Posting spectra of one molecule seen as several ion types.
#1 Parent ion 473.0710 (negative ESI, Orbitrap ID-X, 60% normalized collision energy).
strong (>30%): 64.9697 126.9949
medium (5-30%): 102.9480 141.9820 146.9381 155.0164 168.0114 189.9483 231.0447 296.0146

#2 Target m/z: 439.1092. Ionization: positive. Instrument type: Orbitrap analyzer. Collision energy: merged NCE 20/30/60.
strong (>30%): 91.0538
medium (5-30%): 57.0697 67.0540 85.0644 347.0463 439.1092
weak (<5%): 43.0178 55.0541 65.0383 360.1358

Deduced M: 438.1016 from 473.0710 as [M+Cl]-; 438.1019 from 439.1092 as [M+H]+.
FORMULA: C20H23ClN2O5S
FRAGMENTS: from the [M+Cl]- precursor, 296.0146 C13H11ClNO3S-; 126.9949 C6H4ClO-; 64.9697 HO2S-
SMILES: O=C(COc1ccc(S(=O)(=O)NCc2ccccc2)cc1Cl)NCC1CCCO1
